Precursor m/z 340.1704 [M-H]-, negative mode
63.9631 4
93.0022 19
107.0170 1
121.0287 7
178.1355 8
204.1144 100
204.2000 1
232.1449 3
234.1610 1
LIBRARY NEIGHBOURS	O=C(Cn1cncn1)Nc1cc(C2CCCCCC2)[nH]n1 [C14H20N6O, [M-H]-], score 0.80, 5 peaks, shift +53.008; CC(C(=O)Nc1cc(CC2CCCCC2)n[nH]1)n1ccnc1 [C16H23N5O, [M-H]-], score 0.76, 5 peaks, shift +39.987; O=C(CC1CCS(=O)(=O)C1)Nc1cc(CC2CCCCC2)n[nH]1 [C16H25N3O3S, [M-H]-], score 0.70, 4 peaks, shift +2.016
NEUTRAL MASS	341.1773
FORMULA	C16H27N3O3S
NAME	N-[3-(cyclohexylmethyl)-1H-pyrazol-5-yl]-2-(propane-2-sulfonyl)propanamide
SMILES	C1CCCCC1Cc1cc(NC(=O)C(C)S(=O)(=O)C(C)C)[nH]n1
INSTRUMENT	Bruker timsTOF Pro 2
COLLISION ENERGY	40 eV
CCS	190.4
